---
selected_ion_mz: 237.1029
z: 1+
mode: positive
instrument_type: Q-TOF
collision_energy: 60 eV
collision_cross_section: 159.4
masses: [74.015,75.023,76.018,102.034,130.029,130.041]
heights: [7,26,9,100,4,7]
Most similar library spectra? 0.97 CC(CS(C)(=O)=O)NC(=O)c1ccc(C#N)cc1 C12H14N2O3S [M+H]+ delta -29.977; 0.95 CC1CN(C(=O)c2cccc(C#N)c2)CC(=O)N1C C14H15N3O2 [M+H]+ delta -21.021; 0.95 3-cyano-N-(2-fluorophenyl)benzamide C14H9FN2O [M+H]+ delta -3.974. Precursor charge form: [M+H]+. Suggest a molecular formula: C15H12N2O. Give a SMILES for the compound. Cc1ccc(NC(=O)c2cccc(C#N)c2)cc1.
